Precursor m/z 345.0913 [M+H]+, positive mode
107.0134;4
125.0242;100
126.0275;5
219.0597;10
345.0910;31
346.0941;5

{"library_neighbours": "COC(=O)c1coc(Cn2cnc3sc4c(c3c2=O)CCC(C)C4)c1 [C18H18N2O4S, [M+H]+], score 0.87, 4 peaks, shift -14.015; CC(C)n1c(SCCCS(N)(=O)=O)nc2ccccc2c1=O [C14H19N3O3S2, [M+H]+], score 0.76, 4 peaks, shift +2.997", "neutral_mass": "344.0831", "formula": "C17H16N2O4S", "smiles": "CC1CCc2c(sc3ncn(Cc4cc(C(=O)O)co4)c(=O)c23)C1", "instrument": "Bruker timsTOF Pro 2", "collision_energy": "20 eV", "ccs": "185.2"}
